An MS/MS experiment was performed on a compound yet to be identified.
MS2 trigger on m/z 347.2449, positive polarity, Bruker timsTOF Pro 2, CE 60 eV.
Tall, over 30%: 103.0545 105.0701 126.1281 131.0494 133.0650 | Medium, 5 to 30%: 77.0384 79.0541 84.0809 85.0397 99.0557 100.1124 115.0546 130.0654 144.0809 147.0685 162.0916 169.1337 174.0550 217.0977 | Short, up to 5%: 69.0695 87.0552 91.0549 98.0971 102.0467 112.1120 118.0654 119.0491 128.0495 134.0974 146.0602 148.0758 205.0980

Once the [M+H]+ adduct is accounted for, M = 347.2449 - 1.0073 = 346.2376 Da.
Mass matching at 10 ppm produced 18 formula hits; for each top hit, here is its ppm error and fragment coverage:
C19H30N4O2 +2.2 ppm, 98%
C24H30N2 -9.5 ppm, 59%
C15H26N10 +9.9 ppm, 59%
Checked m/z 131.0494 again - fits C9H7O+ under C19H30N4O2, nothing fits under C24H30N2.
In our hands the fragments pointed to C19H30N4O2: +2.2 ppm, RDBE 7.
Key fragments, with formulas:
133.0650 C9H9O+, loss of C10H22N4O
131.0494 C9H7O+, loss of C10H24N4O
126.1281 C8H16N+, loss of C11H15N3O2
105.0701 C8H9+, loss of C11H22N4O2
103.0545 C8H7+, loss of C11H24N4O2
Best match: CNC(=O)c1cccc(CCNC(=O)NCCN2CCC(C)CC2)c1 [C19H30N4O2]
